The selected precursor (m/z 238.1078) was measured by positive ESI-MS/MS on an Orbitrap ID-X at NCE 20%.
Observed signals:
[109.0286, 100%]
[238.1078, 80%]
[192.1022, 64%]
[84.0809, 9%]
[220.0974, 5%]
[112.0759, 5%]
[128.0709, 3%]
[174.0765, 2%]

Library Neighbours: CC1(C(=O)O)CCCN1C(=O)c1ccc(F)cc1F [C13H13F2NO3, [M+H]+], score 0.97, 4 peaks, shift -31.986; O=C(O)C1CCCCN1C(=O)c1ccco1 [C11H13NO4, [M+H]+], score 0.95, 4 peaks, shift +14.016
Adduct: [M+H]+
Formula: C12H15NO4
Groups: carboxylic acid; amide; pyrrolidine; furan
Smiles: Cc1ccc(C(=O)N2CCC(C)(C(=O)O)C2)o1
